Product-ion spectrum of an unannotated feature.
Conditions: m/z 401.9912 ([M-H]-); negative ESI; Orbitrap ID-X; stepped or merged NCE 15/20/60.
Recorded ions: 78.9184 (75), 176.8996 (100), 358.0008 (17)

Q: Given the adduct [M-H]-, what is the neutral mass? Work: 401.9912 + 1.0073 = 402.9985 Da.
The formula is C17H14BrN3O2S (-1.3 ppm, RDBE 12).
Subformula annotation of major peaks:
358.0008 C16H13BrN3S-, loss of carbon dioxide (CO2)
176.8996 C2BrN3S-, loss of C15H13O2
78.9184 Br-, loss of C17H13N3O2S; bromide
Chemical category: Triazoles
Final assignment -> Lesinurad, C17H14BrN3O2S, O=C(O)CSc1nnc(Br)n1-c1ccc(C2CC2)c2ccccc12
